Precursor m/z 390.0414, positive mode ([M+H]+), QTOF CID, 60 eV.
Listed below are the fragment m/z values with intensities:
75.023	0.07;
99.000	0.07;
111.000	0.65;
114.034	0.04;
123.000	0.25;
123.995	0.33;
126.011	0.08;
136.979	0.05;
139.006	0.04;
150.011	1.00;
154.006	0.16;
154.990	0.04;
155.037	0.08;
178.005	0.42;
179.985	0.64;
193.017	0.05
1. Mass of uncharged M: 389.0334
2. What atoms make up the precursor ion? C18H14Cl2N3O3+
3. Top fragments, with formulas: 179.985 C8H3ClNO2+; 150.011 C8H5ClN+; 111.000 C6H4Cl+
4. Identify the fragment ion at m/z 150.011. C8H5ClN+
5. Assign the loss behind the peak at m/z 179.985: C10H11ClN2O
6. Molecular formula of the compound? C18H13Cl2N3O3
7. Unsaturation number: 13
8. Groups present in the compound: amide, benzene ring, aryl chloride
9. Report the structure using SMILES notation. CNC(=O)c1ccc(NC(=O)c2cc(-c3cccc(Cl)c3)no2)cc1Cl
